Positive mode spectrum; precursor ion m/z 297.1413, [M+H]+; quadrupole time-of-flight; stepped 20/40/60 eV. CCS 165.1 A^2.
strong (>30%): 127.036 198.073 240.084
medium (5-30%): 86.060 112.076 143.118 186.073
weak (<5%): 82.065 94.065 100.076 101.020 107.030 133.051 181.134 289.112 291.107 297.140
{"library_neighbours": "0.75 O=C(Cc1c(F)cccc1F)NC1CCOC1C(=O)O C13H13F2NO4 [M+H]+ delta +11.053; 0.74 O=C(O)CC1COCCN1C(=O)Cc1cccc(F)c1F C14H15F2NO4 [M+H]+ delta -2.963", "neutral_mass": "296.1336", "formula": "C15H18F2N2O2", "fragments": "240.084 C12H12F2NO2+, 198.073 C10H10F2NO+, 127.036 C7H5F2+", "name": "N-cyclopropyl-3-[2-(2,3-difluorophenyl)-N-methylacetamido]propanamide", "smiles": "CN(CCC(=O)NC1CC1)C(=O)Cc1cccc(F)c1F"}
